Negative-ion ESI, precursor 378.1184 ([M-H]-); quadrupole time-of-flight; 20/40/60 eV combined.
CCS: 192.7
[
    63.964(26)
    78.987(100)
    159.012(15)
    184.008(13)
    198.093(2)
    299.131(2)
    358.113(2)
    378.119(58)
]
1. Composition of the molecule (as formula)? C19H22FNO4S
2. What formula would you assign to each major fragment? 184.008 C7H6NO3S-, 159.012 C6H7O3S-, 78.987 CH3O2S-, 63.964 O2S-
3. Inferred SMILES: CS(=O)(=O)Cc1ccc(C(=O)NC(c2ccccc2F)C2CCCC2)o1
